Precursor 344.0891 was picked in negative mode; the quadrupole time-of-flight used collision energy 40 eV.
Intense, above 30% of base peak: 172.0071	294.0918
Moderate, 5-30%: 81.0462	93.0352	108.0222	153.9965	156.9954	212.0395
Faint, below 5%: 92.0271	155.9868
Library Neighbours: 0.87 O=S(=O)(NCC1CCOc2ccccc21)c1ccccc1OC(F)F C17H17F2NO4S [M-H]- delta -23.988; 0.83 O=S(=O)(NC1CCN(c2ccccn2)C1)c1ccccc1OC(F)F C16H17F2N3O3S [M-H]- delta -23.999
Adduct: [M-H]-
Formula: C14H17F2N3O3S
Fragments: 294.0918 C13H16N3O3S-; 212.0395 C9H10NO3S-; 172.0071 C6H6NO3S-; 156.9954 C6H5O3S-; 153.9965 C6H4NO2S-; 93.0352 C6H5O-; 81.0462 C4H5N2-
Smiles: Cc1nccn1CCCNS(=O)(=O)c1ccccc1OC(F)F
